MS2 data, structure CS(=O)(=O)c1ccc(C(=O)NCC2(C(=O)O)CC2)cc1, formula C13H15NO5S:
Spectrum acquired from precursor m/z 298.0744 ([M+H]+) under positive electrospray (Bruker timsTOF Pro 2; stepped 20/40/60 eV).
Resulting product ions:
|mass/charge|rel_int|ion|
|---:|---:|---:|
|280.064|100|C13H14NO4S+|
|183.012|94|C8H7O3S+|
|121.029|47||
|93.034|10||
|92.026|3||
|104.026|2|C7H4O+|
|120.021|2||
